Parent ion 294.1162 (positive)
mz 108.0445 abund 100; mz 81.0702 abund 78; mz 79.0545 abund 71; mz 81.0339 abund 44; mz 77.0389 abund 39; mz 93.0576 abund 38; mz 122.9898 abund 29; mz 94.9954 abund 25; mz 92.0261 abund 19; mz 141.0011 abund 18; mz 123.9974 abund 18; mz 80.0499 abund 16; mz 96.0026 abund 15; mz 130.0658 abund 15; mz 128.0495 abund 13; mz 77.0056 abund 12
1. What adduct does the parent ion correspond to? [M+H]+
2. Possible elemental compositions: C8H19N7OS2 (-1.1 ppm), C15H19NO3S (+1.2 ppm), C13H21F2NS2 (+2.0 ppm), C12H18ClF2N3O (-5.9 ppm), C7H15F4N5O3 (-7.4 ppm); 26 CHNOPSFCl formulas within 10 ppm
3. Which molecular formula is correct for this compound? C15H19NO3S
4. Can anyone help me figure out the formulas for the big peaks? 122.9898 C6H3OS+; 108.0445 C6H6NO+; 94.9954 C5H3S+; 93.0576 C6H7N+; 81.0702 C6H9+; 81.0339 C5H5O+; 79.0545 C6H7+; 77.0389 C6H5+
5. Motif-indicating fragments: 77.0389 = phenyl
6. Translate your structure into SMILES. CCS(=O)(=O)c1ccc(NC(=O)C2CC=CCC2)cc1
7. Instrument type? Bruker timsTOF Pro 2
8. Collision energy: 60 eV
9. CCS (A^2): 175.3
